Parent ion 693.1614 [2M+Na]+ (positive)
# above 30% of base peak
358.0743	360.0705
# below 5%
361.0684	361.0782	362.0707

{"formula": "C16H18ClN3OS", "instrument": "Bruker timsTOF Pro 2", "collision_energy": "20 eV", "ccs": "258.8"}
